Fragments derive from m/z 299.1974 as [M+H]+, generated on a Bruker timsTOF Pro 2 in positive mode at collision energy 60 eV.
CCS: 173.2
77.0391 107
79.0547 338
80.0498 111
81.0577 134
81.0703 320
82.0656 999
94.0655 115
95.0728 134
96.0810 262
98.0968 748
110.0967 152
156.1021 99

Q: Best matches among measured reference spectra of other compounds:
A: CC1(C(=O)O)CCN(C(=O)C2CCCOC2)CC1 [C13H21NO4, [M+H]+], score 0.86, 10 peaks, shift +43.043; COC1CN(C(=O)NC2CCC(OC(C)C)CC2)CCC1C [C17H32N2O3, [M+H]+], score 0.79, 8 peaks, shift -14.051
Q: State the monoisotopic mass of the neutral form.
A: 298.1893
Q: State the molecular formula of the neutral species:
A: C15H26N2O4
Q: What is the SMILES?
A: COCC(NC(=O)N1CC(C)C(C)(C(=O)OC)C1)C1CC1
